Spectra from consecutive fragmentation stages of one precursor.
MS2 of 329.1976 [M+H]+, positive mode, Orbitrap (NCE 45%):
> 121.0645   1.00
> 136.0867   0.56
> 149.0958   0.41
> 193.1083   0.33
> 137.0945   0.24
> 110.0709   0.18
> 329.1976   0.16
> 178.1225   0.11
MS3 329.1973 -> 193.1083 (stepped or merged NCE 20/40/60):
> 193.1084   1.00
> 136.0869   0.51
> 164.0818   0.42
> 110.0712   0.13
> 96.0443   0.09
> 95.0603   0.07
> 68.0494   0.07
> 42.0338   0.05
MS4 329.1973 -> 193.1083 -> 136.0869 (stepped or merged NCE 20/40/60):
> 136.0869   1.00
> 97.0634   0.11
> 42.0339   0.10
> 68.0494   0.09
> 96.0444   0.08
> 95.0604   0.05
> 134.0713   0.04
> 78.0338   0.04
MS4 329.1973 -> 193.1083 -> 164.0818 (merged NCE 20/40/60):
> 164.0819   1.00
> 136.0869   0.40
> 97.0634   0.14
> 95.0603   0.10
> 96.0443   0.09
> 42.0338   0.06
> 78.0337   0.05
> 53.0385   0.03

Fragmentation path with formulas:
C18H25N4O2+ -(C9H12O)-> C9H13N4O+ -(C2H3NO)-> C7H10N3+
C18H25N4O2+ -(C9H12O)-> C9H13N4O+ -(CH3N)-> C8H10N3O+
Formula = C18H24N4O2
Smiles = O(CC)c1ccccc1CCNC(=O)C1CCc2nc(C)nn2C1
